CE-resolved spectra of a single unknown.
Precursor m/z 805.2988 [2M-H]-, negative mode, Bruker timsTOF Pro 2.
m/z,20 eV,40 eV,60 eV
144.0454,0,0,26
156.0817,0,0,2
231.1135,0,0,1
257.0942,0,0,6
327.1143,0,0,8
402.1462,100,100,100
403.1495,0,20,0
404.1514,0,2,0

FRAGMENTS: 402.1462 C23H20N3O4-; 144.0454 C9H6NO-
FORMULA: C23H21N3O4
SMILES: O=C1COCC(CC2CN(C(=O)c3c[nH]c(=O)c4ccccc34)c3ccccc32)N1
